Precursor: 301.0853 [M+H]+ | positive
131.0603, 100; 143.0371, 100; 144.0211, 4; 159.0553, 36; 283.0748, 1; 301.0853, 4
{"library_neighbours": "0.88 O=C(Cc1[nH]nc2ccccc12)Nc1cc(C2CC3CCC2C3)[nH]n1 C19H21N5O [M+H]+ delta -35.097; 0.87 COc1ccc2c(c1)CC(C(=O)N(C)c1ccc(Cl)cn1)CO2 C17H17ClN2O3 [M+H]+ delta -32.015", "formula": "C15H13ClN4O", "fragments": "159.0553 C9H7N2O+; 143.0371 C6H8ClN2+; 131.0603 C8H7N2+", "groups": "amide; pyridine; aryl chloride", "smiles": "O=C(Cc1c[nH]c2ncccc12)NCc1cc(Cl)ccn1", "instrument": "Orbitrap ID-X", "collision_energy": "30% (normalized)"}
